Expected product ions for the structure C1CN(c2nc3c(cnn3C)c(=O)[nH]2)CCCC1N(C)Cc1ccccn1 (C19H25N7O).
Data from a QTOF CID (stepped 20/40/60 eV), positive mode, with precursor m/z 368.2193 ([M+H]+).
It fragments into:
[368.220,15] "C19H26N7O+"
[246.136,100] "C12H16N5O+"
[192.089,58] "C8H10N5O+"
[178.073,5] "C7H8N5O+"
[149.047,58] "C6H5N4O+"
